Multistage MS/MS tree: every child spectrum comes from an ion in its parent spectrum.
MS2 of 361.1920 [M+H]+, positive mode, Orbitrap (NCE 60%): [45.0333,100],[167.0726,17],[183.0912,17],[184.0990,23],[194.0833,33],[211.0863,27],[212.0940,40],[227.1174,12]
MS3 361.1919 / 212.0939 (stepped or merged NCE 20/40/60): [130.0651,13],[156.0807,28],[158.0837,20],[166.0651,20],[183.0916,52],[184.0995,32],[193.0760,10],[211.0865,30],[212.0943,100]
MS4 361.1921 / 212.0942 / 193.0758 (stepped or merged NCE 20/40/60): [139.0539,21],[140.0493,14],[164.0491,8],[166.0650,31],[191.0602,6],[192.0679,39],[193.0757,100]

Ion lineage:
C20H26FN2O3+, minus C7H14FO2 gives C13H12N2O+, minus H3O gives C13H9N2+
Formula	C20H25FN2O3
Name	Flobetapir
Smiles	CNc1ccc(C=Cc2ccc(OCCOCCOCCF)nc2)cc1
